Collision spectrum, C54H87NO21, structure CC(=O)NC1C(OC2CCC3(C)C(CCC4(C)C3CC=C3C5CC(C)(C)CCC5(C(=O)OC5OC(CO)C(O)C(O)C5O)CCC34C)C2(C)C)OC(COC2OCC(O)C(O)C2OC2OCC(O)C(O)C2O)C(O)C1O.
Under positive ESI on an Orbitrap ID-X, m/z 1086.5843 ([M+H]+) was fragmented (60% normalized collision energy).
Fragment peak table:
strong (>30%): 84.044 126.055 138.055
medium (5-30%): 69.033 73.028 85.028 95.085 96.044 97.028 98.060 144.066 168.066
